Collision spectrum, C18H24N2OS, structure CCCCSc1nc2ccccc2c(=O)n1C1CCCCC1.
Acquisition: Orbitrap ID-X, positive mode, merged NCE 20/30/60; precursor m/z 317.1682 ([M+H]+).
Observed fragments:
Large, above 30% of base peak:
162.0010 / 179.0274 / 235.0900
Medium, 5-30%:
57.0699 / 317.1665
